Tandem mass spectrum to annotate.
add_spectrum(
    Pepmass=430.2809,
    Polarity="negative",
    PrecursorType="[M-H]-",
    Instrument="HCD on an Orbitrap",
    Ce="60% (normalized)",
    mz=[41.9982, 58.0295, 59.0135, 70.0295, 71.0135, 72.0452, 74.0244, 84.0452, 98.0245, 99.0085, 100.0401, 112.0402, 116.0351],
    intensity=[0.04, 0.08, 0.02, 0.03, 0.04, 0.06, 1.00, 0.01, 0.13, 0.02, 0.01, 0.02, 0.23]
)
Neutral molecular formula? C22H41NO7
Canonical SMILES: CCCCCCC(O)CCCCCCC=CC(O)C(OC(C)=O)C(O)C(N)C(=O)O
Substance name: Fumifungin
Documented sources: Aspergillus fumigatus
